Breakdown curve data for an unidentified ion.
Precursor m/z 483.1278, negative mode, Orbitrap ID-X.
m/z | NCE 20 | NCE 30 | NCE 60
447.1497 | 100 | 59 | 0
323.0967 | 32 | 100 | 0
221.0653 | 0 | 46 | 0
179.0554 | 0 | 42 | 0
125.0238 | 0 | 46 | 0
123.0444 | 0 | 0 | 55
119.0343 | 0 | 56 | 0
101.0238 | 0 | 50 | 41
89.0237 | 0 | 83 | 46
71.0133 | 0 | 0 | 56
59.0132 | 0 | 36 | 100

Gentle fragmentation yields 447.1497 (C19H27O12-) as the main ion, while stronger fragmentation makes 59.0132 (C2H3O2-) the main ion.
Adduct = [M+Cl]-
Formula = C19H28O12
Smiles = Cc1cc(O)cc(OC2OC(COC3OC(CO)C(O)C(O)C3O)C(O)C(O)C2O)c1
Name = Orcinol gentiobioside
Reported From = Curculigo orchioides, Curculigo breviscapa
